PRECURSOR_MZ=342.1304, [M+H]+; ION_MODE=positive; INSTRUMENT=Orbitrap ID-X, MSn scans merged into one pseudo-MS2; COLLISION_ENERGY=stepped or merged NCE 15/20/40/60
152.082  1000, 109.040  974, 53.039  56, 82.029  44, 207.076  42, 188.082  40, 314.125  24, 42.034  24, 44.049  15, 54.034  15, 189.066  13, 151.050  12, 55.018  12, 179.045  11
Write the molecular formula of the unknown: C15H15N7O3
Give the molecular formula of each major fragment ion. 152.082 C7H10N3O+; 109.040 C5H5N2O+
Canonical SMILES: Cn1cc(C(=O)NCCn2cc(-c3ccc(C(=O)O)cn3)nn2)cn1
